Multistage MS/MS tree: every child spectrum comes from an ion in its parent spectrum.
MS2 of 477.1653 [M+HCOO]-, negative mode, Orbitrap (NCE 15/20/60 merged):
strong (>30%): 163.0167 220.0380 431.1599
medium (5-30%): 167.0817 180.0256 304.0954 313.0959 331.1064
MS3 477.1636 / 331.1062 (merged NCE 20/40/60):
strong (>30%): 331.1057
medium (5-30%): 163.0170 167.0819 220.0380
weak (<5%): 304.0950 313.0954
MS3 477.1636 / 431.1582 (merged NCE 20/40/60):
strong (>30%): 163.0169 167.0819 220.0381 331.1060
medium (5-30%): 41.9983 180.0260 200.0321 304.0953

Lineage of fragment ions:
C21H25F4N2O6-, minus CH2O2 gives C20H23F4N2O4-
{"formula": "C20H24F4N2O4", "smiles": "CC(C)(C)OC(=O)N1CCC(C(=O)NCC(=O)c2ccc(F)c(C(F)(F)F)c2)CC1"}
